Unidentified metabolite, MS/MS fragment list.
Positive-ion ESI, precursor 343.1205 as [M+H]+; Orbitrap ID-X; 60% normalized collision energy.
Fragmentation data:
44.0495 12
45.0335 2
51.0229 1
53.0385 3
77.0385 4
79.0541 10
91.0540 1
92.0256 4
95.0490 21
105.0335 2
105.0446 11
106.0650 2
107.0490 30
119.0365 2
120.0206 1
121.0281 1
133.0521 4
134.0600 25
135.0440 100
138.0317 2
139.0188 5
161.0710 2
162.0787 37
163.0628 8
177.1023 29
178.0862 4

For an [M+H]+ ion, the uncharged species has mass 343.1205 - 1.0073 = 342.1132 Da.
Only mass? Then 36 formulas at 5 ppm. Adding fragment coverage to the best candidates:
C18H19N2O3P -0.3 ppm, 100%
C19H19ClN2O2 -0.8 ppm, 100%
C17H15FN4O3 +1.2 ppm, 100%
Both C17H15FN4O3 and C18H19N2O3P account for the product ions equally. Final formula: C17H15FN4O3 (+1.2 ppm, RDBE 12).
Product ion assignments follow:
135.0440 C8H7O2+, loss of C9H9FN4O; methylenedioxybenzyl or methoxybenzoyl
134.0600 C8H8NO+, loss of C9H8FN3O2
107.0490 C7H7O+, loss of C10H9FN4O2
95.0490 C6H7O+, loss of C11H9FN4O2
79.0541 C6H7+, loss of C11H9FN4O3
77.0385 C6H5+, loss of C11H11FN4O3; phenyl
44.0495 C2H6N+, loss of C15H10FN3O3
Substructures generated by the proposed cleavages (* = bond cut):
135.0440 *C(=O)c1ccccc1OC
134.0600 *CNC(=O)c1ccccc1*
107.0490 *c1ccccc1OC
95.0490 *Oc1ccccc1*
Match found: C17H15FN4O3 / COc1ccccc1C(=O)NCCn1nnc2ccc(F)cc2c1=O
